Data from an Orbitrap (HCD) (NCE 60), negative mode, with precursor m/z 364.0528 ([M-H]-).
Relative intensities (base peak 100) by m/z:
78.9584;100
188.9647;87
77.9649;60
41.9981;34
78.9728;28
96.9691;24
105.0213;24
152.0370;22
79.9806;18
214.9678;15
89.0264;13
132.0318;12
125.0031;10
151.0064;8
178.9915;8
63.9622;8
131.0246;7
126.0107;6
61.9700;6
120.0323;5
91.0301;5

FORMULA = C16H16ClN3O3S
CLASS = Benzenoids > Benzene and substituted derivatives > Benzenesulfonamides
SMILES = CC1Cc2ccccc2N1NC(=O)c1ccc(Cl)c(S(N)(=O)=O)c1
NAME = Indapamide
